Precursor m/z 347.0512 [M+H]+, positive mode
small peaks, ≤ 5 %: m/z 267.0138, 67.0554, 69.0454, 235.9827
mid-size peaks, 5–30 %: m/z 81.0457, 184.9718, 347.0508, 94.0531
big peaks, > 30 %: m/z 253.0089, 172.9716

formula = C15H15BrN4O
groups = amide; pyridine; imidazole; aryl bromide
smiles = O=C(C1CC=CC1)N(Cc1ncc[nH]1)c1cncc(Br)c1
instrument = Bruker timsTOF Pro 2
collision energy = stepped 20/40/60 eV
ccs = 176.6
